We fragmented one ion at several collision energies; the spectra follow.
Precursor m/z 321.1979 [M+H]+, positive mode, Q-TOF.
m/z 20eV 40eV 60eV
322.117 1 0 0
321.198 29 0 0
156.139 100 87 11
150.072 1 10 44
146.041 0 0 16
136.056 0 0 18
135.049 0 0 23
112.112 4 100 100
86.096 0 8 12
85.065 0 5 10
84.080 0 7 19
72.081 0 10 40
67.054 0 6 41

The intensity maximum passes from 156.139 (C9H18NO+) at low energy to 112.112 (C7H14N+) at high energy.
Fragments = 156.139 C9H18NO+, 150.072 C9H9FN+, 146.041 C9H5FN+, 136.056 C8H7FN+, 135.049 C8H6FN+, 112.112 C7H14N+, 86.096 C5H12N+, 85.065 C5H9O+
Formula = C18H25FN2O2
Smiles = CC(C)C(NC1CCOCC1)C(=O)N1CCc2ccc(F)cc21
